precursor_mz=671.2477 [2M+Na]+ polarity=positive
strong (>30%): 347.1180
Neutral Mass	324.1285
Formula	C16H18F2N2O3
Instrument	Bruker timsTOF Pro 2
Collision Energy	40 eV
Ccs	242.3
